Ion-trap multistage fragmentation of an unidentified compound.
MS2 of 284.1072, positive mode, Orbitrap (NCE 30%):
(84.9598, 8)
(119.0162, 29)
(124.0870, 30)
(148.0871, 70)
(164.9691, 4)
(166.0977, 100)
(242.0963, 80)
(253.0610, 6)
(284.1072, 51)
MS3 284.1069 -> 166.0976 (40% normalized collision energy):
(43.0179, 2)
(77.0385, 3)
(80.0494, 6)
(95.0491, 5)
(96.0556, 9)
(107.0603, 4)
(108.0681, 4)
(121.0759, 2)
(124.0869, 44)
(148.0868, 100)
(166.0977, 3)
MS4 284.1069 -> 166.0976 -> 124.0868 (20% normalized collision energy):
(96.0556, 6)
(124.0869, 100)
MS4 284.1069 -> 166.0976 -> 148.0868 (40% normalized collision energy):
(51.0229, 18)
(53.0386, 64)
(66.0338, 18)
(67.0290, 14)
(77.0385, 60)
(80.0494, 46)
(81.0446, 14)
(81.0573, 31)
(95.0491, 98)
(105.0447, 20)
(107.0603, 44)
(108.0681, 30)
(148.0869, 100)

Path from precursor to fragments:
C12H18N3O3S+ -(C4H6O2S)-> C8H12N3O+ -(C2H2O)-> C6H10N3+
C12H18N3O3S+ -(C4H6O2S)-> C8H12N3O+ -(H2O)-> C8H10N3+
Name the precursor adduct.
[M+H]+
Predicted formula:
C12H17N3O3S
Proposed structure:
CC(=O)Nc1cc(C2CC2)nn1C1CCS(=O)(=O)C1
